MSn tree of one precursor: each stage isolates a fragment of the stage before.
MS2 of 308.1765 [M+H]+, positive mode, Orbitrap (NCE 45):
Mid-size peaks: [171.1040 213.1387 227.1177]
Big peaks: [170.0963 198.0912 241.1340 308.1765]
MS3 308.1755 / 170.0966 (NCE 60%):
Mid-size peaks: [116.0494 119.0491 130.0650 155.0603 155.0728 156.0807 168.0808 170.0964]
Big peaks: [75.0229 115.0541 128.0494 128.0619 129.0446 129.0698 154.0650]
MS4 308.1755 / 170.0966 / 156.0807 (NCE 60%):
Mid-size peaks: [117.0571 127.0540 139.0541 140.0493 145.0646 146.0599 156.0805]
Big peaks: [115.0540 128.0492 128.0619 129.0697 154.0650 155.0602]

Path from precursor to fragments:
C19H22N3O+, minus C7H10N2O gives C12H12N+, minus CH2 gives C11H10N+
FORMULA	C19H21N3O
SMILES	CC(C)c1cc(C(=O)NCCn2cccc2)c2ccccc2n1
